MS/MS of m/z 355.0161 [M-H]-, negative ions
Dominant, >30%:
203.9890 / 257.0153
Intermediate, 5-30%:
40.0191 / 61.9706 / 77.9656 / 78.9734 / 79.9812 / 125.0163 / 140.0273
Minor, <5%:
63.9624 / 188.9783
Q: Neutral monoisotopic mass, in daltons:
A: 356.0234
Q: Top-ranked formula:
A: C14H13ClN2O5S
Q: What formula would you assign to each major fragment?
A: 257.0153 C10H10ClN2O2S-, 203.9890 C7H7ClNO2S-, 79.9812 H2NO2S-, 78.9734 HNO2S-, 40.0191 C2H2N-
Q: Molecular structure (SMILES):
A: Cc1cc(Cl)ccc1S(=O)(=O)N1CCc2onc(C(=O)O)c2C1
Q: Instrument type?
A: Orbitrap ID-X, MSn scans merged into one pseudo-MS2
Q: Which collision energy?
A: stepped or merged NCE 15/20/40/60
